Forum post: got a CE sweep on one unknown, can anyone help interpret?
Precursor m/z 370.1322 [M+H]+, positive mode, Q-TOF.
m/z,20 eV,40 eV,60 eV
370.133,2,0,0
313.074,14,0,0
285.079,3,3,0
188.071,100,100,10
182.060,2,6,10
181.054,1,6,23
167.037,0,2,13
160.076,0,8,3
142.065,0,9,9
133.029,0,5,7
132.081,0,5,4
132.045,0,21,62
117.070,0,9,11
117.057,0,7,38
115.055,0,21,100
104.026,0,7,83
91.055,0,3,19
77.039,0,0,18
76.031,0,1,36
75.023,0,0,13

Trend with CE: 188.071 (C11H10NO2+) dominant early, 115.055 (C9H7+) dominant late.
- Fragmentation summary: 313.074 C17H14ClN2O2+, 188.071 C11H10NO2+, 181.054 C9H10ClN2+, 167.037 C8H8ClN2+, 132.045 C8H6NO+, 117.070 C9H9+, 117.057 C8H7N+, 115.055 C9H7+
- Composition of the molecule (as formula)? C20H20ClN3O2
- Compound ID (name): 3-(7-chloro-4-methyl-1,2,3,4-tetrahydroquinoxaline-1-carbonyl)-N-cyclopropylbenzamide
- Structure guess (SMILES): CN1CCN(C(=O)c2cccc(C(=O)NC3CC3)c2)c2cc(Cl)ccc21
